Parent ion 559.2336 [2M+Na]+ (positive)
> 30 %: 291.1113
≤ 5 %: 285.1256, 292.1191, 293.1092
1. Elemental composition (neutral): C16H16N2O2
2. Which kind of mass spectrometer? Bruker timsTOF Pro 2
3. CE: 40 eV
4. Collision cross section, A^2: 240.2
